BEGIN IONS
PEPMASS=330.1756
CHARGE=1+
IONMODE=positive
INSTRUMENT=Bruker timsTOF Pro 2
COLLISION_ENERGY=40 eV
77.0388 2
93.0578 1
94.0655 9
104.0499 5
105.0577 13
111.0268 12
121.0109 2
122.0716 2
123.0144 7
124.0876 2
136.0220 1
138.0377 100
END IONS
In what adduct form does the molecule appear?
[M+H]+
Monoisotopic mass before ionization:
329.1674
Identify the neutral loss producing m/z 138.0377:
C10H16N4
What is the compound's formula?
C17H23N5S
double_bond_equivalents:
9
Functional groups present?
tertiary amine; pyrrolidine; thiazole; pyrimidine
Annotated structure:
CN(Cc1ncccn1)C1CCN(Cc2cnc(C3CC3)s2)C1
